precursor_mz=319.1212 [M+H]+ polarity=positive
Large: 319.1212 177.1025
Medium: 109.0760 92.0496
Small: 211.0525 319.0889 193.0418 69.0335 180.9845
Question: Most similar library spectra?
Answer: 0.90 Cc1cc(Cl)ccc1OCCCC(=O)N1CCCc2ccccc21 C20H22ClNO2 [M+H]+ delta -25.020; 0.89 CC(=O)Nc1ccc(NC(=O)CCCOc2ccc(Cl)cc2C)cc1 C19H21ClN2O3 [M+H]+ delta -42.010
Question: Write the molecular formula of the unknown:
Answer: C17H19ClN2O2
Question: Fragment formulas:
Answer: 211.0525 C11H12ClO2+; 177.1025 C10H13N2O+; 109.0760 C6H9N2+; 92.0496 C6H6N+
Question: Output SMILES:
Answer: Cc1cc(Cl)ccc1OCCCC(=O)NCc1cccnc1
Question: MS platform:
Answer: Orbitrap ID-X
Question: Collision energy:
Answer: 20% (normalized)
